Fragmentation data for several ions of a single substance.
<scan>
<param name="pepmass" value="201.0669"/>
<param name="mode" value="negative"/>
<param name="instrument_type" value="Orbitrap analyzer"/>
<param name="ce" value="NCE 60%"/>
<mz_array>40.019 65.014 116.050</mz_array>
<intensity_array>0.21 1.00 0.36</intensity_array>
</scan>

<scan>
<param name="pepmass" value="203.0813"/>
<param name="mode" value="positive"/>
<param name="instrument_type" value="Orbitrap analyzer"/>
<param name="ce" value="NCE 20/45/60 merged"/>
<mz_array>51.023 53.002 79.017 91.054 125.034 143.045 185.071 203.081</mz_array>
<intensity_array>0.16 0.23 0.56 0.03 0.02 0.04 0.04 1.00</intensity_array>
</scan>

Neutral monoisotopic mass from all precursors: 202.0742 from 201.0669 as [M-H]-; 202.0740 from 203.0813 as [M+H]+.
formula	C11H10N2O2
fragments	from the [M-H]- precursor, 65.014 C3HN2-
smiles	O=C(O)c1cc(Cc2ccccc2)[nH]n1
